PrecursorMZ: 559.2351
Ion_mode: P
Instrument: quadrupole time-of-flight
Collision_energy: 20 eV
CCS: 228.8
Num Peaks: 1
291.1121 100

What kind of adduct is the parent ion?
[2M+Na]+
Molecular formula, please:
C13H17FN2O3
What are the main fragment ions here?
291.1121 C13H17FN2NaO3+
What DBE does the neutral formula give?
6
